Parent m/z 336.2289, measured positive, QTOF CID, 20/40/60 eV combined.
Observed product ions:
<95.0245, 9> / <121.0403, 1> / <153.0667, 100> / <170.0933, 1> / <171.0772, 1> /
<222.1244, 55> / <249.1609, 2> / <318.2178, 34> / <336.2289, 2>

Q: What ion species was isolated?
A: [M+H]+
Q: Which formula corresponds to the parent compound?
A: C18H29N3O3
Q: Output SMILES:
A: N1(C(=O)c2ccn(CCOC)n2)CCCC1C1CCCCC1(C)O
